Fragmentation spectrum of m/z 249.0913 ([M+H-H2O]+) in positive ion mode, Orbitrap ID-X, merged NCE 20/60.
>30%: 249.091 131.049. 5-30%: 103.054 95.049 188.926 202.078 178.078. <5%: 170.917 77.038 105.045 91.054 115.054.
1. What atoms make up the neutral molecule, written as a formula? C17H14O3
2. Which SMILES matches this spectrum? O=C(C=Cc1ccccc1O)C=Cc1ccccc1O
3. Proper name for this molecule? 2-HBA
